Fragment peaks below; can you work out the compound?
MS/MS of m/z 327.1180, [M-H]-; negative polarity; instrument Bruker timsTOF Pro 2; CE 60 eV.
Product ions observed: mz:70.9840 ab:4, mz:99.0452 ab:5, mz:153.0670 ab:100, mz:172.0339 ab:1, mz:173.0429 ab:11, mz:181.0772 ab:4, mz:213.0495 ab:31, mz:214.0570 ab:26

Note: [M-H]- assumed; M = 327.1180 + 1.0073 = 328.1253 Da.
Accurate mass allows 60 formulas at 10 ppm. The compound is C18H20N2O2S (+2.2 ppm, 10 rings plus double bonds).
Sub-formulas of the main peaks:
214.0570 C12H10N2S-, loss of C6H9O2
213.0495 C12H9N2S-, loss of C6H10O2
99.0452 C5H7O2-, loss of C13H12N2S
Likely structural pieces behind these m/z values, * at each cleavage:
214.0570 *Nc1nc(-c2ccc3c(c2)CCC3)cs1
213.0495 *Nc1nc(-c2ccc3c(c2)CCC3)cs1
Our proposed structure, O=C(Nc1nc(-c2ccc3c(c2)CCC3)cs1)C1CCCOC1, matches the formula C18H20N2O2S.
